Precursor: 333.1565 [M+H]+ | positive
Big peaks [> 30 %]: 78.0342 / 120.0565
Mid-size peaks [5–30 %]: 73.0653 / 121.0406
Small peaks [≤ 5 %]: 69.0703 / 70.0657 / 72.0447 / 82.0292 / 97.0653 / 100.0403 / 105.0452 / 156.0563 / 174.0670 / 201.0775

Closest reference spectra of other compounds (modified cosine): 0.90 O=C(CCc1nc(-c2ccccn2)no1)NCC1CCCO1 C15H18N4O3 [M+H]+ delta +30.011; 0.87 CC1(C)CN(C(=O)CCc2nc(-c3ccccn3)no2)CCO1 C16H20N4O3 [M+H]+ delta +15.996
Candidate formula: C16H20N4O4
Assigned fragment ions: 120.0565 C6H6N3+, 82.0292 C4H4NO+, 78.0342 C5H4N+, 73.0653 C4H9O+
Predicted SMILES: CCC(C)(CC(=O)O)NC(=O)CCc1nc(-c2ccccn2)no1
What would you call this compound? 3-methyl-3-{3-[3-(pyridin-2-yl)-1,2,4-oxadiazol-5-yl]propanamido}pentanoic acid
MS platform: Bruker timsTOF Pro 2
Energy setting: 60 eV
CCS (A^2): 171.2
